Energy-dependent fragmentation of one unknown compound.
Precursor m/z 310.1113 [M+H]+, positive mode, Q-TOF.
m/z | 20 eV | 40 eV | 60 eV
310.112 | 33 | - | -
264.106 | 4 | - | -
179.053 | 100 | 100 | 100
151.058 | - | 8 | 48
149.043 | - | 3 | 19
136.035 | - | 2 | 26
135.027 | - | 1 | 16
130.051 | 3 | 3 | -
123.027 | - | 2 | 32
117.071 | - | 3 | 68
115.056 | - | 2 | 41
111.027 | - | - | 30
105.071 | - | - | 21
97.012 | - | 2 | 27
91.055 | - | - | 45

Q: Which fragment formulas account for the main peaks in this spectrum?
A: 179.053 C10H11OS+, 151.058 C9H11S+, 149.043 C9H9S+, 136.035 C8H8S+, 135.027 C8H7S+, 123.027 C7H7S+, 111.027 C6H7S+, 97.012 C5H5S+
Q: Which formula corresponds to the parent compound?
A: C15H19NO4S
Q: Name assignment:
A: 4-(6-methyl-4,5,6,7-tetrahydro-1-benzothiophene-3-carbonyl)morpholine-2-carboxylic acid
Q: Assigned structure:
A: CC1CCc2c(C(=O)N3CCOC(C(=O)O)C3)csc2C1
